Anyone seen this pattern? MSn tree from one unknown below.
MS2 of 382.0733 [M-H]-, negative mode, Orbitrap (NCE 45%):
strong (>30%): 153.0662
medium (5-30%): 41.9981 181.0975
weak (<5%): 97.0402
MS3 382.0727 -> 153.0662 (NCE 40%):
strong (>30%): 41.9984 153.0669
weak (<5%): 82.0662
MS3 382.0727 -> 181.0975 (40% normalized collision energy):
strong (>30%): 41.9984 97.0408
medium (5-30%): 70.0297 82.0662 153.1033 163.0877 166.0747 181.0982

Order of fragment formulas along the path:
C17H18Cl2N3O3- -(C10H9Cl2NO)-> C7H9N2O2-
C17H18Cl2N3O3- -(C8H5Cl2NO)-> C9H13N2O2-
FORMULA	C17H19Cl2N3O3
SMILES	CC(C(=O)NCc1ccc(Cl)cc1Cl)N1C(=O)NC2(CCCC2)C1=O
